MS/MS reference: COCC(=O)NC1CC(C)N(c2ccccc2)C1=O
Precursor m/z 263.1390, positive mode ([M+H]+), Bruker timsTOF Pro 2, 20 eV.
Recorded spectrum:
- 118.066[188] "C8H8N+"
- 120.082[149] "C8H10N+"
- 174.092[285] "C11H12NO+"
- 175.124[75] "C11H15N2+"
- 191.119[38] "C11H15N2O+"
- 203.119[1000] "C12H15N2O+"
- 231.113[62] "C13H15N2O2+"
- 245.130[79] "C14H17N2O2+"
- 263.140[281] "C14H19N2O3+"
CCS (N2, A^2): 159.3
